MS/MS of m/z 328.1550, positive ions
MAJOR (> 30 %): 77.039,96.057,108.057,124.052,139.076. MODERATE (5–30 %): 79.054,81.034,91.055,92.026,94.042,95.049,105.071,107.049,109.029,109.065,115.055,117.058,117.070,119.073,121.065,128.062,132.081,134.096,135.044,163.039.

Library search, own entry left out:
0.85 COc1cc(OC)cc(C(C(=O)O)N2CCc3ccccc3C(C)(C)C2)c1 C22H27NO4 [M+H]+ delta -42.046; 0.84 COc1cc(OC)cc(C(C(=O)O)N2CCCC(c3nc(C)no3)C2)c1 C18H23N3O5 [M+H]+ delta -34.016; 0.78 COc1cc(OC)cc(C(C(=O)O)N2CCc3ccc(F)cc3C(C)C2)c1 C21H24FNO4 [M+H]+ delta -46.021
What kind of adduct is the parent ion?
[M+H]+
Formula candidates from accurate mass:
C19H21NO4 (+2.0 ppm), C9H20ClF2N9 (-6.4 ppm), C10H20F3N7S (+7.4 ppm), C12H26FN3O2S2 (+8.2 ppm), C14H19F2N5O2 (-9.0 ppm); 38 CHNOPSFCl formulas within 10 ppm
Formula:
C19H21NO4
Substructure-indicative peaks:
77.039 = phenyl
Detected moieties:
carboxylic acid; methoxy; tertiary amine; benzene ring
Canonical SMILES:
COc1cc(OC)cc(C(C(=O)O)N2CCc3ccccc3C2)c1
Instrument:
Bruker timsTOF Pro 2
Energy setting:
60 eV
Collision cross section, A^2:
180.2
